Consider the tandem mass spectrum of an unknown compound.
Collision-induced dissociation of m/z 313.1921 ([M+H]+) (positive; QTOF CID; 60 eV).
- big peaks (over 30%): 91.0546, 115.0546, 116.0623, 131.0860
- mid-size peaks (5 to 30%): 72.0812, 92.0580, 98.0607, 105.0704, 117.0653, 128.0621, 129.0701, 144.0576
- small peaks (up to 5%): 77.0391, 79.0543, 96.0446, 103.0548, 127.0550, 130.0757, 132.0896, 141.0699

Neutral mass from [M+H]+: 313.1921 - 1.0073 = 312.1848 Da.
Entry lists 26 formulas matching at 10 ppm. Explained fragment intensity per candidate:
C19H24N2O2 +3.3 ppm, 97%
C14H22F2N6 -8.3 ppm, 88%
C12H21FN8O +8.3 ppm, 93%
C24H24 -9.5 ppm, 87%
On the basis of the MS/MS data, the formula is C19H24N2O2 (+3.3 ppm; 9 rings and double bonds).
The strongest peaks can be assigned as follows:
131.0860 C10H11+, loss of C9H14N2O2
129.0701 C10H9+, loss of C9H16N2O2
128.0621 C10H8+, loss of C9H17N2O2
116.0623 C9H8+, loss of C10H17N2O2
115.0546 C9H7+, loss of C10H18N2O2
105.0704 C8H9+, loss of C11H16N2O2
98.0607 C5H8NO+, loss of C14H17NO
91.0546 C7H7+, loss of C12H18N2O2; benzyl/tropylium
72.0812 C4H10N+, loss of C15H15NO2
Each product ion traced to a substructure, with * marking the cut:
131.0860 *CC=Cc1ccc(C)cc1
129.0701 *CC=Cc1ccc(C)cc1
116.0623 *C=Cc1ccc(C)cc1
115.0546 *C=Cc1ccc(C)cc1
Output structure Cc1ccc(C=CCC(=O)NCC2CC(=O)N(C3CC3)C2)cc1, formula C19H24N2O2.
